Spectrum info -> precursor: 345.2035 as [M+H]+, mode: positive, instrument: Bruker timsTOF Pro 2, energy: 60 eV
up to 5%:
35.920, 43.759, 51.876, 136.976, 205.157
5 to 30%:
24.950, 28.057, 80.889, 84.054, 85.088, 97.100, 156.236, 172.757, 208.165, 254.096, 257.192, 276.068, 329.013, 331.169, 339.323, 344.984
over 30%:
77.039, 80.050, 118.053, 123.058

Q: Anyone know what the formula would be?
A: C17H24N6O2
Q: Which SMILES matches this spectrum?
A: Cc1[nH]nc(C(=O)NCC2CCC(=O)N(C)C2c2cnn(C)c2)c1C
